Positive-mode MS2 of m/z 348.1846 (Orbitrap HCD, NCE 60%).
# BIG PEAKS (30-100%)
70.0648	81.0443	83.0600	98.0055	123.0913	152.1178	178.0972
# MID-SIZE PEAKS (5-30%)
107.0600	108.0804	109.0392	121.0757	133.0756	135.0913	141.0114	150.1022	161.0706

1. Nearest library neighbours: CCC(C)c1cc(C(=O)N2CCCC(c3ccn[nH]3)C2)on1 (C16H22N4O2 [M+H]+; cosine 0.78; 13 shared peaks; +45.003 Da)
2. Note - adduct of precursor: [M+H]+
3. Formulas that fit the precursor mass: C17H25N5OS (-1.9 ppm), C9H24ClF2N9O (+3.7 ppm), C17H22FN5O2 (+4.5 ppm); 17 CHNOPSFCl formulas within 5 ppm
4. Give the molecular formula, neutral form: C17H25N5OS
5. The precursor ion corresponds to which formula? C17H26N5OS+
6. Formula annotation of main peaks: 178.0972 C9H12N3O+; 152.1178 C8H14N3+; 98.0055 C4H4NS+
7. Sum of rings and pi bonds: 8
8. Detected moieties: urea, piperidine, imidazole, thiazole
9. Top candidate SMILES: CC(C)(C)n1cncc1C1CCCN(C(=O)NCc2nccs2)C1
